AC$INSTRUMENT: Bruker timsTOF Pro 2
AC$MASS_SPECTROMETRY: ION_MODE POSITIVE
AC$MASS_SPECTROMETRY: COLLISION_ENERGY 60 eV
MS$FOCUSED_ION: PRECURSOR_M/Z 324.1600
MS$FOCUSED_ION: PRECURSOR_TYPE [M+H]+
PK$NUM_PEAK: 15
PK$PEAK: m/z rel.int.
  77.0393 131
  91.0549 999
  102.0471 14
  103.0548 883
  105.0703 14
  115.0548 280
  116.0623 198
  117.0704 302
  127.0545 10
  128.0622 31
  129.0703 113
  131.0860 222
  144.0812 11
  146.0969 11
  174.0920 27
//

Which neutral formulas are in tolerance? C12H23ClFN5O2 (+0.9 ppm), C20H21NO3 (+1.8 ppm), C11H26N5O2PS (-5.4 ppm), C13H26FN3OS2 (+8.0 ppm); 32 CHNOPSFCl formulas within 10 ppm. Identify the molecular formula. C20H21NO3. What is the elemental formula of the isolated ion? C20H22NO3+. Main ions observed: 117.0704 C9H9+; 103.0548 C8H7+; 91.0549 C7H7+. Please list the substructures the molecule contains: amide, phenol, benzene ring. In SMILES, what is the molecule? C1c2cc(O)ccc2OCCN1C(=O)C1(c2ccccc2)CCC1.
